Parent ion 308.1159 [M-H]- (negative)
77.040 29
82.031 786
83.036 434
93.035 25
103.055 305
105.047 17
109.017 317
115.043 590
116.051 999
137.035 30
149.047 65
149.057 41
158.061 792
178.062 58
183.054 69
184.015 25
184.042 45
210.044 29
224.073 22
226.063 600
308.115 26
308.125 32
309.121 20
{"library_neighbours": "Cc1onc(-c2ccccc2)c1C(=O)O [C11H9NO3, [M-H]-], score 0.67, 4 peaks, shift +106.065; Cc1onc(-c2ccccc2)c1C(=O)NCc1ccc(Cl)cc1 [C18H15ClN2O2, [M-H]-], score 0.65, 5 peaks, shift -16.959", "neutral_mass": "309.1226", "formula": "C16H15N5O2", "fragments": "158.061 C10H8NO-, 116.051 C8H6N-, 115.043 C8H5N-, 83.036 C2H3N4-, 82.031 C4H4NO-", "groups": "amide; benzene ring", "smiles": "Cc1onc(-c2ccccc2)c1C(=O)Nc1nncn1C1CC1", "instrument": "Bruker timsTOF Pro 2", "collision_energy": "40 eV", "ccs": "172.8"}
